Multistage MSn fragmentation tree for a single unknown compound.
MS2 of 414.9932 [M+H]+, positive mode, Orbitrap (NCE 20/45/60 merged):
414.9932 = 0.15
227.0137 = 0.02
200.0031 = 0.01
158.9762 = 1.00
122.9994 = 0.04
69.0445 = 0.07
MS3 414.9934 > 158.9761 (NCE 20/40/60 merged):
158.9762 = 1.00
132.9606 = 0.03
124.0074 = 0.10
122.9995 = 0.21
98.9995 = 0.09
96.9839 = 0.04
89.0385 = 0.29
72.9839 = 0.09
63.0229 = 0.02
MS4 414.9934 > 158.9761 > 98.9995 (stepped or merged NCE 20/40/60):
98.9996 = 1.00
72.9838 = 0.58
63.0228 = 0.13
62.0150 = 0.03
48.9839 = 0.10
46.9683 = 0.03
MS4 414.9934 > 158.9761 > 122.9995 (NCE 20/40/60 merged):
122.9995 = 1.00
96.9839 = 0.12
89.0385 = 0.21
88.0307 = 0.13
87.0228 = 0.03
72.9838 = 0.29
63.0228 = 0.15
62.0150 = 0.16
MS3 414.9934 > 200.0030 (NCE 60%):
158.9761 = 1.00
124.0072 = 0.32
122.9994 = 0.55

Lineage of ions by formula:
C18H15Cl4N2O+ -(C11H10Cl2N2O)-> C7H5Cl2+ -(C2HCl)-> C5H4Cl+
C18H15Cl4N2O+ -(C11H10Cl2N2O)-> C7H5Cl2+ -(ClH)-> C7H4Cl+
Formula: C18H14Cl4N2O
Smiles: Clc1ccc(C(Cn2ccnc2)OCc2c(Cl)cccc2Cl)c(Cl)c1
Name: Isoconazole
